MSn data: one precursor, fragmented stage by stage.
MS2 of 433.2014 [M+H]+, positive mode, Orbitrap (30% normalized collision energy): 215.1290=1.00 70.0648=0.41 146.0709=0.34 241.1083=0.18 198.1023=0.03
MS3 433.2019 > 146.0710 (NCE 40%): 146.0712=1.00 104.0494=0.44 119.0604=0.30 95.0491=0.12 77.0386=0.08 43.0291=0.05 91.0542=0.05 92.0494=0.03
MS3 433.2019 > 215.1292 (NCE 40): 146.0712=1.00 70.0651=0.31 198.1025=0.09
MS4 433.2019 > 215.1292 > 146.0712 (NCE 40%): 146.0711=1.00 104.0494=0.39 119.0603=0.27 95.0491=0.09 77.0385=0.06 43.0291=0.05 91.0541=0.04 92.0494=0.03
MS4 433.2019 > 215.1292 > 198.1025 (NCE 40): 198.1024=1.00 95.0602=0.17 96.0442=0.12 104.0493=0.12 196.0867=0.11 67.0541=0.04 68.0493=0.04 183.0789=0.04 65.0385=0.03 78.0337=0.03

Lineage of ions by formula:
C20H29N6O3S+ -(C12H21N3O3S)-> C8H8N3+
C20H29N6O3S+ -(C8H14N2O3S)-> C12H15N4+ -(C4H7N)-> C8H8N3+
C20H29N6O3S+ -(C8H14N2O3S)-> C12H15N4+ -(H3N)-> C12H12N3+
1. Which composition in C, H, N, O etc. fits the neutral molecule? C20H28N6O3S
2. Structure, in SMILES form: c1ccccc1-c1n[nH]c(C2CCCN2C(=O)NC2CCN(S(=O)(=O)CC)CC2)n1
